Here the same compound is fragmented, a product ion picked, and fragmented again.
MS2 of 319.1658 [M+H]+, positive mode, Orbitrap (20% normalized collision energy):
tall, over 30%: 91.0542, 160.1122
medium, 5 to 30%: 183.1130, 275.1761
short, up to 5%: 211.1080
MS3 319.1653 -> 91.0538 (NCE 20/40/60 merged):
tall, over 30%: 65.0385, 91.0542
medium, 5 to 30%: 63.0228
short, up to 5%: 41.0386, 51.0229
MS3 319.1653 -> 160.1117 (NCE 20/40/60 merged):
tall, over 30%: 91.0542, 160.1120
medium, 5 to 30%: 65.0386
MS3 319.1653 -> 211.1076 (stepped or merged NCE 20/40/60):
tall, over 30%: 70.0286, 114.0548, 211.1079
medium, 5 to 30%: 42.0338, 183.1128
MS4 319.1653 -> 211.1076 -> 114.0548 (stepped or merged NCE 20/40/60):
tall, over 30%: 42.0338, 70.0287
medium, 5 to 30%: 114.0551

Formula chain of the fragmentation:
C17H23N2O4+ -(C10H16N2O4)-> C7H7+
C17H23N2O4+ -(C6H9NO4)-> C11H14N+
C17H23N2O4+ -(C7H8O)-> C10H15N2O3+ -(C5H7NO)-> C5H8NO2+
formula: C17H22N2O4
smiles: O=C(C1CCCN1C(=O)OCc1ccccc1)N1CCOCC1
